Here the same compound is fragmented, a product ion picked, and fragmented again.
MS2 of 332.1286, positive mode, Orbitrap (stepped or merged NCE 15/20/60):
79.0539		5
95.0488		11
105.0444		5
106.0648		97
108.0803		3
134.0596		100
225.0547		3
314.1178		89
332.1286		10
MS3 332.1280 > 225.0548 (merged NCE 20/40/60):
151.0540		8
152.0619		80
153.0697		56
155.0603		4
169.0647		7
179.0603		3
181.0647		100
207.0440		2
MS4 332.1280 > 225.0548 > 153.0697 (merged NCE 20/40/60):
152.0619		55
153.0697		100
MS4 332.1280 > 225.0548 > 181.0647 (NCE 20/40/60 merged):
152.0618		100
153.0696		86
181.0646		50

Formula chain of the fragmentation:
C21H18NO3+ -(C7H9N)-> C14H9O3+ -(C2O3)-> C12H9+
C21H18NO3+ -(C7H9N)-> C14H9O3+ -(CO2)-> C13H9O+
ADDUCT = [M+H]+
FORMULA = C21H17NO3
SMILES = CN(C(=O)c1ccccc1-c1ccccc1C(=O)O)c1ccccc1
